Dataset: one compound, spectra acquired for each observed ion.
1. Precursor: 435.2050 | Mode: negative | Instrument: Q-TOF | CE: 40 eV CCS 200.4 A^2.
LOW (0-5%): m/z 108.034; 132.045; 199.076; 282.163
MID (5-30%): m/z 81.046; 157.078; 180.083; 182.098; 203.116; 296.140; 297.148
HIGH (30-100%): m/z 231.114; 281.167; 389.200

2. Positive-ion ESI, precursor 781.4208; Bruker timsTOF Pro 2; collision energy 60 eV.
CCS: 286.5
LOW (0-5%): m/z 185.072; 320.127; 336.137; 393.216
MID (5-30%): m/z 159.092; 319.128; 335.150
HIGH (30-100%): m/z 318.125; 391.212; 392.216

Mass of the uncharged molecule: 390.2068 from 435.2050 as [M+HCOO]-; 390.2068 from 781.4208 as [2M+H]+.
formula	C23H26N4O2
fragments	from the [M+HCOO]- precursor, 389.200 C23H25N4O2-, 296.140 C17H18N3O2-, 231.114 C13H15N2O2-, 157.078 C10H9N2-, 81.046 C4H5N2-
smiles	CCC(C)NC(=O)c1cccc(CNC(=O)c2cnc(C)n2-c2ccccc2)c1
